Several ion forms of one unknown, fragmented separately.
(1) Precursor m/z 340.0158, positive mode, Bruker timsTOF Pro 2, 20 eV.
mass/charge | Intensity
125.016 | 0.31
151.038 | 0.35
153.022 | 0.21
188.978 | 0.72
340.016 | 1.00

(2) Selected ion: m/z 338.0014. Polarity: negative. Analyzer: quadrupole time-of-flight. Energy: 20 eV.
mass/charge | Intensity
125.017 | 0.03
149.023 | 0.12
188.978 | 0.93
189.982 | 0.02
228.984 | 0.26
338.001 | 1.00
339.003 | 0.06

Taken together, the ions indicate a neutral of 339.0085 from 340.0158 as [M+H]+, 339.0087 from 338.0014 as [M-H]-.
Formula	C13H10ClN3O4S
Fragments	from the [M-H]- precursor, 188.978 C7H6ClO2S-
Smiles	Cc1ccc(Cl)c(S(=O)(=O)Nc2nnc(-c3ccco3)o2)c1
